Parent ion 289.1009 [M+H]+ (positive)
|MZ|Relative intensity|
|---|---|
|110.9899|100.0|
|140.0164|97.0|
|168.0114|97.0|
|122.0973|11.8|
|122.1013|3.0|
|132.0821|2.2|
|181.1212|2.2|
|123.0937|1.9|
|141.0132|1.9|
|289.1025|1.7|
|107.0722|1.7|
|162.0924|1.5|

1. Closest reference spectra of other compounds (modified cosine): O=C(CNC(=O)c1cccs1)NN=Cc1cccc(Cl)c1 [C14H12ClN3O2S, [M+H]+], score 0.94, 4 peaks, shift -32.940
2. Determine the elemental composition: C15H16N2O2S
3. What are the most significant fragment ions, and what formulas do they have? 168.0114 C7H6NO2S+, 140.0164 C6H6NOS+, 122.0973 C8H12N+, 110.9899 C5H3OS+
4. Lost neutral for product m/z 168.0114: C8H11N
5. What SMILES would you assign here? Cc1cccc(C)c1NC(=O)CNC(=O)c1cccs1
6. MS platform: Bruker timsTOF Pro 2
7. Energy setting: 20 eV
8. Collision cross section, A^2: 234.0
